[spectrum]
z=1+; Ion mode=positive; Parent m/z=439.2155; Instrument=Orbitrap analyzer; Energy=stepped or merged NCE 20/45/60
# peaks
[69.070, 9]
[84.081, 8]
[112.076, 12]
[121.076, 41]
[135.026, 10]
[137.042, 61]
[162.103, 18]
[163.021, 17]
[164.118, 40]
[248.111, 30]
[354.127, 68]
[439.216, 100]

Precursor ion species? [M+H]+. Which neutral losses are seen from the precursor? C5H11N (piperidine) to 354.127. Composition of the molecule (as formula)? C24H30N4O2S. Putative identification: 1-[2-(PIPERIDINE-1-CARBONYL)-4,5,6,7-TETRAHYDRO-1-BENZOTHIOPHENE-5-CARBONYL]-4-(PYRIDIN-2-YL)PIPERAZINE. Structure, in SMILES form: O=C(c1cc2c(s1)CCC(C(=O)N1CCN(c3ccccn3)CC1)C2)N1CCCCC1.
